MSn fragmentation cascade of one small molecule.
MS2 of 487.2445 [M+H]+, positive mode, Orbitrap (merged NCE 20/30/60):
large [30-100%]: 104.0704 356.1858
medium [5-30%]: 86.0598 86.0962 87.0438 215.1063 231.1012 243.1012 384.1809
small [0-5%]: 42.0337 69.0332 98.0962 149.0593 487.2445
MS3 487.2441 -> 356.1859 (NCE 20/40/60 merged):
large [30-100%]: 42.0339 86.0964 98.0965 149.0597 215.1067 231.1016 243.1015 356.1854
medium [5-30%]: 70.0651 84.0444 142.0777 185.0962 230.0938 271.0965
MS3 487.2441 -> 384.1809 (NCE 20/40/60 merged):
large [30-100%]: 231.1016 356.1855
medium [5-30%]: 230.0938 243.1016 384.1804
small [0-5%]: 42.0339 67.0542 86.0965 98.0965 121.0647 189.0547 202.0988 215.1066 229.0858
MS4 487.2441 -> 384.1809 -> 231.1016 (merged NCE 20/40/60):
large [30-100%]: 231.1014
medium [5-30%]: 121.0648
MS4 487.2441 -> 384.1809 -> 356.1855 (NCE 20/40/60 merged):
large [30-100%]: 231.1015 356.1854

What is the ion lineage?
C26H35N2O7+ -(C5H9NO3)-> C21H26NO4+
C26H35N2O7+ -(C4H9NO2)-> C22H26NO5+ -(C8H11NO2)-> C14H15O3+
C26H35N2O7+ -(C4H9NO2)-> C22H26NO5+ -(CO)-> C21H26NO4+
Formula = C26H34N2O7
Smiles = Cc1c(OCC(=O)NC(CC(C)C)C(=O)NCCCC(=O)O)ccc2c3c(c(=O)oc12)CCCC3
Name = EiM07-17383
